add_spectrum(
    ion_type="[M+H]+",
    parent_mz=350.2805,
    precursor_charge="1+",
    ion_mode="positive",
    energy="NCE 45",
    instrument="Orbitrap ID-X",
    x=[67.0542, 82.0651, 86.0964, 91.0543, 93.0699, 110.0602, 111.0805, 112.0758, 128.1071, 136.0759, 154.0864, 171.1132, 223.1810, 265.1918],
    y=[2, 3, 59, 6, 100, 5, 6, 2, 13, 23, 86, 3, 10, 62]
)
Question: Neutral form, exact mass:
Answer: 349.2729
Question: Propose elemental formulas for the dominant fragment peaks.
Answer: 265.1918 C15H25N2O2+; 223.1810 C13H23N2O+; 154.0864 C8H12NO2+; 136.0759 C8H10NO+; 128.1071 C7H14NO+; 111.0805 C7H11O+; 93.0699 C7H9+; 86.0964 C5H12N+
Question: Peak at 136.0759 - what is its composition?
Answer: C8H10NO+
Question: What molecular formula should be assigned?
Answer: C20H35N3O2
Question: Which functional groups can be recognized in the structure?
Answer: alcohol, tertiary amine, urea, piperidine, pyrrolidine
Question: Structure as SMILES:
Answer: O=C(NCC1(N2CCCCC2)CCCCC1)N1C2CCC1CC(O)C2
